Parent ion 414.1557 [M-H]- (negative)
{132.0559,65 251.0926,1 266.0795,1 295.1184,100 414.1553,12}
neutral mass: 415.1644
candidate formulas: C17H26ClN5O5 (+1.8 ppm), C23H21N5O3 (-3.5 ppm), C12H26FN7O6S (-4.7 ppm); 64 CHNOPSFCl formulas within 5 ppm
formula: C23H21N5O3
fragments: 295.1184 C16H15N4O2-, 132.0559 C7H6N3-
smiles: CCOc1ccc(NC(=O)Cc2nnc3ccc(C(=O)Nc4ccccc4)cn23)cc1
name: 3-{[(4-ETHOXYPHENYL)CARBAMOYL]METHYL}-N-PHENYL-[1,2,4]TRIAZOLO[4,3-A]PYRIDINE-6-CARBOXAMIDE
instrument: Orbitrap ID-X
collision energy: 30% (normalized)
